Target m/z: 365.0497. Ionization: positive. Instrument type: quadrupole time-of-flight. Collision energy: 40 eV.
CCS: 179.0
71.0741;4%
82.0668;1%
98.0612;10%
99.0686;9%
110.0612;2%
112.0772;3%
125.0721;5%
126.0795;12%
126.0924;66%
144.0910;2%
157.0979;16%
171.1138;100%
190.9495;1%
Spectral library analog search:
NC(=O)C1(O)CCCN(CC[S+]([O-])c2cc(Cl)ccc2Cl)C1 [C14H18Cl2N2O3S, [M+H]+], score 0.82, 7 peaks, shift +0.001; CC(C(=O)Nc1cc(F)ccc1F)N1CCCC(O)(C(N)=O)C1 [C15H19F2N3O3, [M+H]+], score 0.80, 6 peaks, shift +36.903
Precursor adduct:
[M+H]+
Anyone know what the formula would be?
C14H18Cl2N2O3S
What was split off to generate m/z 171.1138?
C6H4Cl2OS
Molecular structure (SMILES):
NC(=O)C1(O)CCN(CCS(=O)c2cc(Cl)ccc2Cl)CC1
Annotated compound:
1-[2-(2,5-dichlorobenzenesulfinyl)ethyl]-4-hydroxypiperidine-4-carboxamide
